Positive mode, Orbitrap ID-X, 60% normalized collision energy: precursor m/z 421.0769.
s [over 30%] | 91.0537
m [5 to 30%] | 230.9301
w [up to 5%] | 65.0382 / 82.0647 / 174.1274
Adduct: [M+H]+
Formula: C19H21IN2O
Class: Piperidines / Benzylpiperidines
Groups: amide; tertiary amine; benzene ring; piperidine
Smiles: c1(CN2CCC(NC(=O)c3ccc(I)cc3)CC2)ccccc1
Name: 4-IBP
